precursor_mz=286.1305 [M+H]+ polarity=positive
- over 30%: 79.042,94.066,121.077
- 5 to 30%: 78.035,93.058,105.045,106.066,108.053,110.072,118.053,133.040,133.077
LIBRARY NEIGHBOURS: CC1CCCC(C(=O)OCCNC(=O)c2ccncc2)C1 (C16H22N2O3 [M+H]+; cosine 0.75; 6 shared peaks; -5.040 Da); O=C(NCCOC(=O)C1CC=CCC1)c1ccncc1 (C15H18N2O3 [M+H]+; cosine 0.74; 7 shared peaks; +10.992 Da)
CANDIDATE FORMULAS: C14H15N5O2 (+2.3 ppm), C14H23NOS2 (+3.9 ppm), C11H21F2NO3S (+7.7 ppm), C7H20FN7S2 (+9.3 ppm); 22 CHNOPSFCl formulas within 10 ppm
FORMULA: C14H15N5O2
FRAGMENTS: 133.077 C8H9N2+, 133.040 C7H5N2O+, 121.077 C7H9N2+, 118.053 C7H6N2+, 110.072 C5H8N3+, 105.045 C6H5N2+, 79.042 C5H5N+, 78.035 C5H4N+
GROUPS: amide, lactam, pyridine, pyrazole
SMILES: Cn1cc(N2CCC(NC(=O)c3ccncc3)C2=O)cn1
INSTRUMENT: Bruker timsTOF Pro 2
COLLISION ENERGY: 60 eV
CCS: 179.1
